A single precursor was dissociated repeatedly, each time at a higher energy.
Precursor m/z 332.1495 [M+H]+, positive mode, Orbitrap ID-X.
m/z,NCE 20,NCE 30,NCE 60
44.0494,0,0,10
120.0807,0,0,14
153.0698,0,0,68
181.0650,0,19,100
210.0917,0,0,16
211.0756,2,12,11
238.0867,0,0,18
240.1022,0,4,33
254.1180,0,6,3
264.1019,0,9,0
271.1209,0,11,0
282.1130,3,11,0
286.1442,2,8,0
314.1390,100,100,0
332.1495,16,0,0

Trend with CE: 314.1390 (C18H20NO4+) dominant early, 181.0650 (C13H9O+) dominant late.
{"fragments": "314.1390 C18H20NO4+; 282.1130 C17H16NO3+; 271.1209 C16H17NO3+; 240.1022 C15H14NO2+; 238.0867 C15H12NO2+; 211.0756 C14H11O2+; 210.0917 C14H12NO+; 181.0650 C13H9O+", "formula": "C18H21NO5", "class": "Tazettine-type amaryllidaceae alkaloids", "np_class": "Alkaloids / Tyrosine alkaloids", "smiles": "C1=CC(OC)CC2N(C)CC3(O)OCc4cc5c(cc4C123)OCO5", "name": "Tazettine", "main_family": "Amaryllidaceae"}
